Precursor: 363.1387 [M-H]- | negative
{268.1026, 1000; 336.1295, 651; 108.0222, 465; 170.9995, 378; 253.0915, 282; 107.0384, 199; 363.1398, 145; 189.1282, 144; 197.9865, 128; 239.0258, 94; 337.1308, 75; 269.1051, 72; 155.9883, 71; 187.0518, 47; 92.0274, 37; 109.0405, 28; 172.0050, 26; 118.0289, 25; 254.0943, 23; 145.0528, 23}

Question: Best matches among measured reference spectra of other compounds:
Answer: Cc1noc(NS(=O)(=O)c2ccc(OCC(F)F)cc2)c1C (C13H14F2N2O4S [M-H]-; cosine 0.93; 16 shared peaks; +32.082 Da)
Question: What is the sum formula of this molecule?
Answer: C18H24N2O4S
Question: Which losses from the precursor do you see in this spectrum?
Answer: CHN (hydrogen cyanide) to 336.1295
Question: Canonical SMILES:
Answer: Cc1noc(NS(=O)(=O)c2ccc(OCC3CCCCC3)cc2)c1C
Question: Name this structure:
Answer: 4-(cyclohexylmethoxy)-N-(3,4-dimethyl-1,2-oxazol-5-yl)benzene-1-sulfonamide
Question: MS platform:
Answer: Bruker timsTOF Pro 2
Question: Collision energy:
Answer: 40 eV
Question: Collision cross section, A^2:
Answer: 198.4
